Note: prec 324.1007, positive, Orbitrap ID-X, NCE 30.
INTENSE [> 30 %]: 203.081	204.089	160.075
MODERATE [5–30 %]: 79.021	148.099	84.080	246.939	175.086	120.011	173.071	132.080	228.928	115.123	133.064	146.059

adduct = [M+H]+
formula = C14H17N3O4S
fragments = 204.089 C11H12N2O2+, 203.081 C11H11N2O2+, 175.086 C10H11N2O+, 173.071 C10H9N2O+, 160.075 C10H10NO+, 148.099 C9H12N2+, 120.011 C3H6NO2S+, 84.080 C5H10N+
smiles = O=C1CC(c2ccc(NS(=O)(=O)N3CCC3)cc2)CC(=O)N1
